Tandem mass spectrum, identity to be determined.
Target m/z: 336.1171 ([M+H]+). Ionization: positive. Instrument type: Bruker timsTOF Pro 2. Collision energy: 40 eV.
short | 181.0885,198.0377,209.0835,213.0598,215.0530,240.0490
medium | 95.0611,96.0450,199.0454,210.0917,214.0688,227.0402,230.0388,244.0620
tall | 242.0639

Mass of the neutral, [M+H]+ basis: 336.1171 - 1.0073 = 335.1098 Da
Mass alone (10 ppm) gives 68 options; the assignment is C19H17N3OS, error +1.8 ppm, RDBE 13.
Which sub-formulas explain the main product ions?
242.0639 C14H12NOS+, loss of C5H6N2
230.0388 C11H8N3OS+, loss of C8H10
227.0402 C13H9NOS+, loss of C6H9N2
214.0688 C13H12NS+, loss of C6H6N2O
199.0454 C12H9NS+, loss of C7H9N2O
95.0611 C5H7N2+, loss of C14H11NOS
Which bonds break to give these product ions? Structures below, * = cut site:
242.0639 *C(=O)c1cccnc1Sc1ccc(C)c(C)c1
230.0388 *Sc1ncccc1C(=O)Nc1ccncc1
214.0688 *c1cccnc1Sc1ccc(C)c(C)c1
95.0611 *Nc1ccncc1
Solution: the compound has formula C19H17N3OS and SMILES Cc1ccc(Sc2ncccc2C(=O)Nc2ccncc2)cc1C.
